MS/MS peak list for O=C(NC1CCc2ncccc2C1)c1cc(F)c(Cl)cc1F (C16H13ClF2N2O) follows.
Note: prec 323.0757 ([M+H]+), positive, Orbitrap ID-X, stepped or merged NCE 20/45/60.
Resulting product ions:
132.080	100
323.076	46
117.057	22
130.065	16
115.054	8
